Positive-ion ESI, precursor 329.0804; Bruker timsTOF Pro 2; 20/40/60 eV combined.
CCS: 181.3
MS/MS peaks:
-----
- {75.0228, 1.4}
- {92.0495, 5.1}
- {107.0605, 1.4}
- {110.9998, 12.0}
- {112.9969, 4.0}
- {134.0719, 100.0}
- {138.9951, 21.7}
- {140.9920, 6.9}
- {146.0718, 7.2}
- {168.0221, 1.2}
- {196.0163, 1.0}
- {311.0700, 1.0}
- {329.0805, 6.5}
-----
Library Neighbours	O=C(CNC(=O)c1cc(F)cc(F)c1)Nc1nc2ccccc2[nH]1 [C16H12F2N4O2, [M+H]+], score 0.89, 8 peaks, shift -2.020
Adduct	[M+H]+
Neutral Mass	328.0727
Formula	C16H13ClN4O2
Fragments	146.0718 C8H8N3+, 138.9951 C7H4ClO+, 134.0719 C7H8N3+, 110.9998 C6H4Cl+, 92.0495 C6H6N+
Groups	amide, benzene ring, imidazole, aryl chloride
Name	N-(1H-1,3-benzodiazol-2-yl)-2-[(3-chlorophenyl)formamido]acetamide
Smiles	O=C(CNC(=O)c1cccc(Cl)c1)Nc1nc2ccccc2[nH]1
